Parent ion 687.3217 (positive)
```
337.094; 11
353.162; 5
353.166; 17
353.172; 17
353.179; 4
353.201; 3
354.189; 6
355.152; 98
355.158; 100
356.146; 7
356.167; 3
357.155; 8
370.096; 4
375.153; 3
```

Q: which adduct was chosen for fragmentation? [2M+Na]+. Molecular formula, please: C17H21FN4O2. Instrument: Bruker timsTOF Pro 2. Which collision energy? 40 eV. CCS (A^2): 267.3.
